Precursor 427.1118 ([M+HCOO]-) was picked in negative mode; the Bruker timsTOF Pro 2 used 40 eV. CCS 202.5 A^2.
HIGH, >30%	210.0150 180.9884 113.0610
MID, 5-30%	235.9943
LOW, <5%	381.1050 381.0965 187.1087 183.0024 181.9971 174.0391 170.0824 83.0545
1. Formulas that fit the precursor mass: C16H20ClFN6S (-1.8 ppm), C10H23N8O2PS2 (+3.4 ppm), C18H23ClN2O3S (+4.7 ppm), C20H24ClFO2S (-8.8 ppm); 154 CHNOPSFCl formulas within 10 ppm
2. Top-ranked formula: C18H23ClN2O3S
3. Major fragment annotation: 381.1050 C18H22ClN2O3S-; 235.9943 C11H7ClNOS-; 210.0150 C10H9ClNS-; 180.9884 C9H6ClS-; 174.0391 C10H8NS-; 113.0610 C6H9O2-
4. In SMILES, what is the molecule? Cc1c(CNC(=O)NCC(CO)C2CCOC2)sc2ccc(Cl)cc12
